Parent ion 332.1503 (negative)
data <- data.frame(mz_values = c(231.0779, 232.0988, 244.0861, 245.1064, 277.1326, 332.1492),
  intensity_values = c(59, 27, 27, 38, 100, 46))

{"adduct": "[M-H]-", "neutral_mass": "333.1590", "formula": "C19H19N5O", "rdbe": "13", "smiles": "COCCCNc1nc2c(-c3ccccc3)nnn2c2ccccc12", "instrument": "Orbitrap ID-X", "collision_energy": "NCE 30"}
